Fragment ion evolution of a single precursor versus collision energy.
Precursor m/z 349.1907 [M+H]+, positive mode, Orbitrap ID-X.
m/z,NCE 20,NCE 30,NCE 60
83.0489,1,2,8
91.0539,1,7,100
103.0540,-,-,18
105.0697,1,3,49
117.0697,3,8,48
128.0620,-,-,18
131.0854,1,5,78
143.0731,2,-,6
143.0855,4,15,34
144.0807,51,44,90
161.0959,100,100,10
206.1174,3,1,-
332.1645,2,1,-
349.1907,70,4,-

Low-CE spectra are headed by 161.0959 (C11H13O+); high-CE spectra are headed by 91.0539 (C7H7+).
Fragments: 161.0959 C11H13O+; 144.0807 C10H10N+; 143.0855 C11H11+; 131.0854 C10H11+; 128.0620 C10H8+; 117.0697 C9H9+; 105.0697 C8H9+; 103.0540 C8H7+
Formula: C22H24N2O2
Class: Organoheterocyclic compounds > Indoles and derivatives > Indoles
Smiles: O=C(NCCc1c[nH]c2ccccc12)C1(c2ccccc2)CCOCC1
